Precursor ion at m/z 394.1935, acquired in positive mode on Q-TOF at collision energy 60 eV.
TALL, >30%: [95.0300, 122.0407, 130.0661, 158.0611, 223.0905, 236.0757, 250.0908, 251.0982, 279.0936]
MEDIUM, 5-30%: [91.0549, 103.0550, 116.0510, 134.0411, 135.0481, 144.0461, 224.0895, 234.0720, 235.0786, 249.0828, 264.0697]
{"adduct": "[M+H]+", "formula": "C23H24FN3O2", "name": "1-[1-(4-fluorophenyl)-3-(3-methylphenyl)-1H-pyrazole-4-carbonyl]-4-methylpiperidin-4-ol", "smiles": "Cc1cccc(-c2nn(-c3ccc(F)cc3)cc2C(=O)N2CCC(C)(O)CC2)c1"}
